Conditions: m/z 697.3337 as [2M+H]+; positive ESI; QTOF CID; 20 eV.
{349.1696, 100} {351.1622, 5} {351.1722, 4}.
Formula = C17H24N4O2S
